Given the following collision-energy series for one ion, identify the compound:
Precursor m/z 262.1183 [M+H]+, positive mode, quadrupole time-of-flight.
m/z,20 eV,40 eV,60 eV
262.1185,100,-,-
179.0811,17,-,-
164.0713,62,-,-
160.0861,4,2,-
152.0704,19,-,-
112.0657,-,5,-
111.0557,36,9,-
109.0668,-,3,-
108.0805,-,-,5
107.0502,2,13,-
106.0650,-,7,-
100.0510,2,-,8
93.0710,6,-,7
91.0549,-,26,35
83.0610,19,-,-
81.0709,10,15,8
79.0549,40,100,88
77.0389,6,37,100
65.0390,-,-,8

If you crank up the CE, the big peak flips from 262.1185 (C13H16N3O3+) to 77.0389 (C6H5+).
{"formula": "C13H15N3O3", "name": "2-[(5-ethyl-1,2,4-oxadiazol-3-yl)methyl]-2,3,3a,4,7,7a-hexahydro-1H-isoindole-1,3-dione", "smiles": "CCc1nc(CN2C(=O)C3CC=CCC3C2=O)no1"}
